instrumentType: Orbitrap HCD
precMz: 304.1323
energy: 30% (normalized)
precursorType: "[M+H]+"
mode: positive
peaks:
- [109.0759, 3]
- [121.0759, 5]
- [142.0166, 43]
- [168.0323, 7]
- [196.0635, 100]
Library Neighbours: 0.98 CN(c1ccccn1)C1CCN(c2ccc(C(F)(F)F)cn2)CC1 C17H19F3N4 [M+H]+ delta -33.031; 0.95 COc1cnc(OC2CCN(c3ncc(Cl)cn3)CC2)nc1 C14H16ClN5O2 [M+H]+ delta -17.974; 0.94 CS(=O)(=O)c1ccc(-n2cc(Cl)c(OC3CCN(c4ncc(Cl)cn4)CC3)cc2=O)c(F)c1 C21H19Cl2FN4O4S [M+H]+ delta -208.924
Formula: C15H18ClN5
